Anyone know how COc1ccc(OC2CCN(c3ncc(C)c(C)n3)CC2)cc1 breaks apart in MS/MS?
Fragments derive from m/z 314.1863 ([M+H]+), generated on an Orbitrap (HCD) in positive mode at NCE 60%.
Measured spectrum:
**Big peaks [above 30% of base peak]** 136.0865 [C7H10N3+]	150.1022 [C8H12N3+]	162.1022 [C9H12N3+]
**Mid-size peaks [5-30%]** 125.0705	135.0914 [C8H11N2+]	148.0865 [C8H10N3+]	176.1180 [C10H14N3+]	190.1337 [C11H16N3+]
